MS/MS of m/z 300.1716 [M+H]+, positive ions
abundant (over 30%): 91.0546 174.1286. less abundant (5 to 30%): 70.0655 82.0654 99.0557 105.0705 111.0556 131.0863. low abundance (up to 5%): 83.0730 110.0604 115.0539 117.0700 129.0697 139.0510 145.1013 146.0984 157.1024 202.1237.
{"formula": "C17H21N3O2", "smiles": "Cc1cc(NC(=O)CN2CCCC2Cc2ccccc2)no1", "instrument": "Bruker timsTOF Pro 2", "collision_energy": "40 eV", "ccs": "169.3"}
